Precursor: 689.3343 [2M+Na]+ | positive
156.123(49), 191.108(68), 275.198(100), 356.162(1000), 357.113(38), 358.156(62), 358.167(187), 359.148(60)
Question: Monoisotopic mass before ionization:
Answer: 333.1720
Question: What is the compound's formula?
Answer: C17H24ClN5
Question: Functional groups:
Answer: secondary amine, benzene ring, aryl chloride
Question: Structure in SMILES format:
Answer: CCCCn1nnnc1CNC1(c2ccc(Cl)cc2)CCCC1
Question: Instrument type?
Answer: Bruker timsTOF Pro 2
Question: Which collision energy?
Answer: 60 eV
Question: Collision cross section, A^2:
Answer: 262.4
